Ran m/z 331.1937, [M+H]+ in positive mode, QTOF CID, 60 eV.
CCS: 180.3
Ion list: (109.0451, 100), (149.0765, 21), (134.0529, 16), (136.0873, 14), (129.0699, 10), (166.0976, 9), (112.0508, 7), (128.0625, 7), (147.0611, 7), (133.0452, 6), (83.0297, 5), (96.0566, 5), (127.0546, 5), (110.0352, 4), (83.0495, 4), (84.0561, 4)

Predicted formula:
C18H23FN4O
2D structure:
Cc1nnc(C2OCCC2CNC2CC(c3ccccc3F)C2)[nH]1
